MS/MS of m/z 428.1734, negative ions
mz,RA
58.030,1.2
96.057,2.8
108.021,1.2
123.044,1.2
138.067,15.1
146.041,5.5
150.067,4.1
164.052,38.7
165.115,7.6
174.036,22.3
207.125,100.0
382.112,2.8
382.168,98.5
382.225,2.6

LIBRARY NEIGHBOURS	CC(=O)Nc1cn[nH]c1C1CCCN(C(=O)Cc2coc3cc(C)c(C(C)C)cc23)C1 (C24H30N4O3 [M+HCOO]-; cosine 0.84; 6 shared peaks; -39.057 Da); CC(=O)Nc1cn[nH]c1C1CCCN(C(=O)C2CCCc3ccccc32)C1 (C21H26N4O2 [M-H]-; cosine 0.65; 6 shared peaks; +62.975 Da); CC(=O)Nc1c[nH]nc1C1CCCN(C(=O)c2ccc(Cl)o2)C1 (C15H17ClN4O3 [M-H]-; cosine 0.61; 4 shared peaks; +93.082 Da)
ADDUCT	[M+HCOO]-
CANDIDATE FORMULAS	C20H22FN5O2 (-1.5 ppm), C15H25N7O3S (+3.2 ppm), C15H25F4N5S (-3.9 ppm), C14H27ClFN5O4 (+4.3 ppm); 33 CHNOPSFCl formulas within 5 ppm
FORMULA	C20H22FN5O2
PRECURSOR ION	C21H23FN5O4-
FRAGMENTS	382.168 C20H21FN5O2-, 207.125 C10H15N4O-, 174.036 C10H5FNO-, 165.115 C8H13N4-, 150.067 C7H8N3O-, 146.041 C9H5FN-, 138.067 C6H8N3O-
SMILES	CC(=O)Nc1cn[nH]c1C1CCCN(C(=O)Cc2c[nH]c3cc(F)ccc23)C1
INSTRUMENT	Orbitrap ID-X, MSn scans merged into one pseudo-MS2
COLLISION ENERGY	merged NCE 15/20/40/60
